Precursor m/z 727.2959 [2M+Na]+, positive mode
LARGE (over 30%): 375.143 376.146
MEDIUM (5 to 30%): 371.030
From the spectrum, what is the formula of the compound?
C19H20N4O3
Main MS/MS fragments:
375.143 C19H20N4NaO3+
Which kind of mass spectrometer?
Bruker timsTOF Pro 2
Which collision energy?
20/40/60 eV combined
CCS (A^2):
250.5
